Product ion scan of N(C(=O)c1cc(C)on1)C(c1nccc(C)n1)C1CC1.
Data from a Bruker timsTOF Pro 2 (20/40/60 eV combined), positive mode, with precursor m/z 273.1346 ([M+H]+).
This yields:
# HIGH
147.093, 132.069
# MID
131.061, 145.076
# LOW
104.049, 273.134, 110.024, 105.057
Collision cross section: 162.9
